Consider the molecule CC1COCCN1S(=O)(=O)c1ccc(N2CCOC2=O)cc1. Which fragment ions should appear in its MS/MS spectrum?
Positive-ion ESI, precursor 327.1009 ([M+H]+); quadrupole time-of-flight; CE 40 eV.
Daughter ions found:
**LARGE (> 30 %)** 91.054 / 106.066 [C7H8N+] / 134.061 [C8H8NO+] / 162.056 [C9H8NO2+]
**MEDIUM (5–30 %)** 77.039 [C6H5+] / 79.054 [C6H7+] / 86.060 [C4H8NO+] / 100.076 [C5H10NO+] / 105.034 / 116.050 [C8H6N+] / 117.058 [C8H7N+] / 118.065 [C8H8N+] / 178.051 / 190.062 / 226.017 [C9H8NO4S+]
